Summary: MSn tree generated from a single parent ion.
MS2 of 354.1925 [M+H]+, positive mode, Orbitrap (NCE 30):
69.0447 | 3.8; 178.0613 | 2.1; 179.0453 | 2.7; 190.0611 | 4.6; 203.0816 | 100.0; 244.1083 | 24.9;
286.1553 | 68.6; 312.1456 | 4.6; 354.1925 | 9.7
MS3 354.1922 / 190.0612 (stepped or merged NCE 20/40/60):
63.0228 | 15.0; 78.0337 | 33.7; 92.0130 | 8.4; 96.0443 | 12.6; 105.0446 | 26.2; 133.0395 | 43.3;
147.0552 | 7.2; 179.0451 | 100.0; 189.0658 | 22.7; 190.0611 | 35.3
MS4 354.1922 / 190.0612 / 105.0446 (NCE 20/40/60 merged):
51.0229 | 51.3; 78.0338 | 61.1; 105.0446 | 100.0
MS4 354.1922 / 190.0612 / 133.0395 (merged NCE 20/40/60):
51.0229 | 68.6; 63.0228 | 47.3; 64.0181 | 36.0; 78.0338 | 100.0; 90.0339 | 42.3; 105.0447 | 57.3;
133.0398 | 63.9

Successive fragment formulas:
C19H24N5O2+, minus C10H16N2 gives C9H8N3O2+, minus C3H3NO2 gives C6H5N2+
C19H24N5O2+, minus C10H16N2 gives C9H8N3O2+, minus C2H3NO gives C7H5N2O+
{"formula": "C19H23N5O2", "smiles": "Cc1cc(C(=O)N2CCCC(n3ccnc3)C2)c2c(C(C)C)noc2n1"}
